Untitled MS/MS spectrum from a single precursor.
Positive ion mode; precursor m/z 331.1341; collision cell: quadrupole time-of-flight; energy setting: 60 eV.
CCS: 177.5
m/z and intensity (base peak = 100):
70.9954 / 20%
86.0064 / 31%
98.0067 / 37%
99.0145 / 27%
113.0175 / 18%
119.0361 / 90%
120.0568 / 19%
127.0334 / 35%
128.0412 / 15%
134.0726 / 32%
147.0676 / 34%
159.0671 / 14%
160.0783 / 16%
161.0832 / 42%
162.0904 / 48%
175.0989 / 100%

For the [M+H]+ case the neutral comes to 331.1341 - 1.0073 = 330.1268 Da.
Considering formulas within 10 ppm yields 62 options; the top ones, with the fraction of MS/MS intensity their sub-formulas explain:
C15H18N6OS +1.6 ppm, 100%
C12H19FN6O2S -1.8 ppm, 100%
C13H23N4O2PS -3.4 ppm, 100%
C12H16F2N6O3 +4.9 ppm, 100%
C14H22N2O5S +5.7 ppm, 100%
Candidates C15H18N6OS and C12H16F2N6O3 explain the spectrum equally; C15H18N6OS is correct (+1.6 ppm, RDBE 10).
Consistent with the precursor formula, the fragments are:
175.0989 C9H11N4+, loss of C6H8N2OS
161.0832 C8H9N4+, loss of C7H10N2OS
127.0334 C5H7N2S+, loss of C10H12N4O
119.0361 C5H3N4+, loss of C10H16N2OS
98.0067 C4H4NS+, loss of C11H15N5O
Q: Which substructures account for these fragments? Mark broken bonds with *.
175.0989 *c1cc(C(C)(C)C)n2ncnc2n1
127.0334 *N(C)Cc1ccns1
119.0361 *c1cc(*)n2ncnc2n1
98.0067 *Cc1ccns1
We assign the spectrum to 7-tert-butyl-N-methyl-N-[(1,2-thiazol-5-yl)methyl]-[1,2,4]triazolo[1,5-a]pyrimidine-5-carboxamide, formula C15H18N6OS, SMILES CN(Cc1ccns1)C(=O)c1cc(C(C)(C)C)n2ncnc2n1.
